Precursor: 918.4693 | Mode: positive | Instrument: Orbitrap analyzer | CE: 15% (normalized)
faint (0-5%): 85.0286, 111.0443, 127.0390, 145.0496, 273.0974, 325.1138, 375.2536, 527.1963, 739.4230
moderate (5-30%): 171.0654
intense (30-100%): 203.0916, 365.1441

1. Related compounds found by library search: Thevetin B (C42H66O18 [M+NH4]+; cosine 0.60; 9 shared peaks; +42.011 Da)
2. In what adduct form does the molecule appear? [M+NH4]+
3. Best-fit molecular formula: C44H68O19
4. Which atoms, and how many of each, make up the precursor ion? C44H72NO19+
5. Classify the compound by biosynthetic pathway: Terpenoids; Steroids; Cardenolides
6. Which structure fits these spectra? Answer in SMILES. COC1CC(OC2CCC3(C)C(CCC4C3CCC3(C)C(C5=CC(=O)OC5)C(OC(C)=O)CC43O)C2)OC(C)C1OC1OC(COC2OC(CO)C(O)C(O)C2O)C(O)C(O)C1O
7. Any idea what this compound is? challenge-055
8. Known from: Nerium oleander
